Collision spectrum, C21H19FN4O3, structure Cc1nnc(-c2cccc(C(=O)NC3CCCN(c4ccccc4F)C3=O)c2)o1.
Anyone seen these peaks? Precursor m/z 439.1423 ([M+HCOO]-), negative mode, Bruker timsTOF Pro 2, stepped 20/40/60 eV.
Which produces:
strong (>30%): 393.138 [C21H18FN4O3-]
medium (5-30%): 394.135 365.144 [C20H18FN4O2-] 159.054 110.040 [C6H5FN-]
weak (<5%): 345.101 226.096 199.088 [C12H11N2O-]
CCS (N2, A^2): 204.9
